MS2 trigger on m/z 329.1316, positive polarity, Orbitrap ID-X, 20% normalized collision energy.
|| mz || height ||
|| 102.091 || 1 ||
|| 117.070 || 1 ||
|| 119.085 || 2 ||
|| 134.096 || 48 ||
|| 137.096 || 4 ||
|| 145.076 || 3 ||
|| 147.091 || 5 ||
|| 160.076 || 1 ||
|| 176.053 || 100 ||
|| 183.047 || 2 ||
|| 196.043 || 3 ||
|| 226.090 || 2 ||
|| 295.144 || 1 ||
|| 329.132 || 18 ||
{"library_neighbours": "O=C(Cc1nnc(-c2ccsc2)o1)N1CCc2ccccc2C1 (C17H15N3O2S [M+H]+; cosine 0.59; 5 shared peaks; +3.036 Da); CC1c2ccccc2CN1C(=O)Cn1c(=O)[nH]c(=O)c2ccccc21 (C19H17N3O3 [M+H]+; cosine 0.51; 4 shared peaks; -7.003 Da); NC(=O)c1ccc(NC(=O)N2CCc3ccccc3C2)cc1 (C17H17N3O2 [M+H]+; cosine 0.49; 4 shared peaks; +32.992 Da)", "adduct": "[M+H]+", "neutral_mass": "328.1245", "formula": "C18H20N2O2S", "fragments": "176.053 C10H10NS+, 134.096 C9H12N+", "rdbe": "10", "groups": "methoxy, aniline nitrogen, benzene ring", "smiles": "COc1ccc(OC)c(NC(=S)N2CCc3ccccc3C2)c1"}
